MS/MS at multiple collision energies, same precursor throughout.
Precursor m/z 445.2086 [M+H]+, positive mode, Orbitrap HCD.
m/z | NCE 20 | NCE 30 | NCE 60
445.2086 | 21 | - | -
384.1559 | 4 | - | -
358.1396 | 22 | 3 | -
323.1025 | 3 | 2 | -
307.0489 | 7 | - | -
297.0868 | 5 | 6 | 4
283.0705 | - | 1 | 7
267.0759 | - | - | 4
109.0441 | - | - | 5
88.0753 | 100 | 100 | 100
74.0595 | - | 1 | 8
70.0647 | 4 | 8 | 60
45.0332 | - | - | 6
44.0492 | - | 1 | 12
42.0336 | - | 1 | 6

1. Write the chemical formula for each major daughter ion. 358.1396 C18H20N3O5+, 88.0753 C4H10NO+, 70.0647 C4H8N+, 44.0492 C2H6N+
2. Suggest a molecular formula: C22H28N4O6
3. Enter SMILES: O=C1c2c(O)ccc(O)c2C(=O)c2c(NCCNCCO)ccc(NCCNCCO)c21
4. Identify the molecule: mitoxantrone
